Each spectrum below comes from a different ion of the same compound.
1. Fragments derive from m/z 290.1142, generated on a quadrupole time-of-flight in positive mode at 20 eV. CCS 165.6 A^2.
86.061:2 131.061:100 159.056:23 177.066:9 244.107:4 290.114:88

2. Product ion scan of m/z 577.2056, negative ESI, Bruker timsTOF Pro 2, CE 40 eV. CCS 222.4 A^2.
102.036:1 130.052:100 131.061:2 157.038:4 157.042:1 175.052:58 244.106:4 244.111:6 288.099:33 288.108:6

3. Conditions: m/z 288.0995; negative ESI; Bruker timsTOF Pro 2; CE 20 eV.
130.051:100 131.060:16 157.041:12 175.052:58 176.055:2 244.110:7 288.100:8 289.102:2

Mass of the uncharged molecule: 289.1069 from 290.1142 as [M+H]+, 289.1064 from 577.2056 as [2M-H]-, 289.1068 from 288.0995 as [M-H]-.
Formula	C14H15N3O4
Fragments	from the [2M-H]- precursor, 288.099 C14H14N3O4-, 244.111 C13H14N3O2-, 130.052 C5H8NO3-
Smiles	O=C(O)C1COCCN1C(=O)Cc1cnn2ccccc12
Name	4-(2-{pyrazolo[1,5-a]pyridin-3-yl}acetyl)morpholine-3-carboxylic acid
